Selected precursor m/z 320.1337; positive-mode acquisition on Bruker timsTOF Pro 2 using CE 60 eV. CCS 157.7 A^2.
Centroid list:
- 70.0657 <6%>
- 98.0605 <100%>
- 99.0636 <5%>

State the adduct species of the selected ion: [M+H]+
Give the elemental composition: C12H16F3N5O2
Which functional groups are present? amide, lactam, trifluoromethyl
Molecular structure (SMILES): CN1C(=O)CCC1CC(=O)NCC(n1cncn1)C(F)(F)F
